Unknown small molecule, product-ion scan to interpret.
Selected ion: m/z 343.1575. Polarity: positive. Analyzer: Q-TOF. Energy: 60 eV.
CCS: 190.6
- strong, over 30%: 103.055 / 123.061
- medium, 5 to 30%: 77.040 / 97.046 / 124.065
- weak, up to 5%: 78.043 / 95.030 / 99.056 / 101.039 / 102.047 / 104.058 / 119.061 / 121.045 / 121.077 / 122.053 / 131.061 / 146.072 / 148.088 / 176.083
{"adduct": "[M+H]+", "formula": "C18H19FN4O2", "groups": "amide; lactam; benzene ring; pyridine; piperazine; aryl fluoride", "name": "N-[(3-fluoro-4-methylphenyl)methyl]-4-(3-oxopiperazin-1-yl)pyridine-2-carboxamide", "smiles": "Cc1ccc(CNC(=O)c2cc(N3CCNC(=O)C3)ccn2)cc1F"}
